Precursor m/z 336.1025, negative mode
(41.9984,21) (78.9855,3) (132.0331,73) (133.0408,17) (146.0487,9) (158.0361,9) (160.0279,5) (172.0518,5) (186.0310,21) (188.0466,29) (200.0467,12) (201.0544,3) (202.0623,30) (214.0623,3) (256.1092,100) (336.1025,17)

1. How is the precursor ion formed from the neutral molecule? [M-H]-
2. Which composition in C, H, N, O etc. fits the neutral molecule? C15H19N3O4S
3. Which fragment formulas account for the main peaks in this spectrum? 256.1092 C14H14N3O2-, 202.0623 C10H8N3O2-, 132.0331 C7H4N2O-
4. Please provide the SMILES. CS(=O)(=O)C1CCCN(C(=O)c2ccc3[nH]c(=O)[nH]c3c2)CC1
5. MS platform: Orbitrap ID-X, MSn scans merged into one pseudo-MS2
6. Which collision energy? merged NCE 20/40/45/60
